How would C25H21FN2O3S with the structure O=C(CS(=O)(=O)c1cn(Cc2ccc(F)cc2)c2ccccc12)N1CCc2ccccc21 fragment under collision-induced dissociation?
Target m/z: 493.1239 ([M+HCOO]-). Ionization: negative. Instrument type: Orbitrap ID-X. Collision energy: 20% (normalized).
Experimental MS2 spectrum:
idx;m/z (Th);Relative intensity
1;328.0432;100.0
2;447.1163;70.8
3;44.9977;8.6
